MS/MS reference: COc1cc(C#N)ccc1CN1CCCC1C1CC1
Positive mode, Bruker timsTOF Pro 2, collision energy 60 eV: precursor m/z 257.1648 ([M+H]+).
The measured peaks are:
+++ 30-100%: 89.039 [C7H5+], 116.050 [C8H6N+]
+ 0-5%: 91.054 [C7H7+]
